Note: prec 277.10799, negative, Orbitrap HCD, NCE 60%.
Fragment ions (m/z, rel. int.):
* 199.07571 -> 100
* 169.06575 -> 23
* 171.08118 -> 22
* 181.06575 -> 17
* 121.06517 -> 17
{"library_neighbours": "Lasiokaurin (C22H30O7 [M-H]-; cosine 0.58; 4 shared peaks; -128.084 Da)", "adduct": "[M-H]-", "formula": "C15H18O5", "fragments": "199.07571 C13H11O2-; 181.06575 C13H9O-; 171.08118 C12H11O-; 169.06575 C12H9O-; 121.06517 C8H9O-"}
